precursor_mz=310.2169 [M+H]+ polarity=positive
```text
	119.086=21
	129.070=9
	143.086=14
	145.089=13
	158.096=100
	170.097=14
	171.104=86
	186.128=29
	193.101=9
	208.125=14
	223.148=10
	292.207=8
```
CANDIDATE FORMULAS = C21H27NO (+1.2 ppm), C18H28FNO2 (-2.5 ppm), C13H31N3O3S (+3.3 ppm), C11H28FN7S (-4.8 ppm); 6 CHNOPSFCl formulas within 5 ppm
FORMULA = C21H27NO
FRAGMENTS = 208.125 C16H16+, 186.128 C13H16N+, 171.104 C12H13N+, 170.097 C12H12N+, 158.096 C11H12N+, 145.089 C10H11N+, 143.086 C11H11+, 119.086 C9H11+
SMILES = Cc1cc(C)cc(C(O)(c2cc(C)cc(C)c2)C2CCCN2)c1
INSTRUMENT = Orbitrap ID-X
COLLISION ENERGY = NCE 60%
